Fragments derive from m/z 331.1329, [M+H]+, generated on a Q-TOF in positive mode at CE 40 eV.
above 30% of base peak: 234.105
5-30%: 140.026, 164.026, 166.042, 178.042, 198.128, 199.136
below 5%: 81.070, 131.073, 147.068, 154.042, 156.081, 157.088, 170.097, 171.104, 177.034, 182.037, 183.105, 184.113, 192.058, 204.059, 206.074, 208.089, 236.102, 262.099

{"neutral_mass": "330.1247", "precursor_ion": "C17H20ClN4O+", "fragments": "234.105 C14H17ClN+, 199.136 C14H17N+, 178.042 C10H9ClN+, 166.042 C9H9ClN+, 164.026 C9H7ClN+", "formula": "C17H19ClN4O", "rdbe": "10", "groups": "amide, benzene ring, aryl chloride", "smiles": "CC(C(=O)N1CC2(CCCC2)c2cccc(Cl)c21)n1cncn1"}
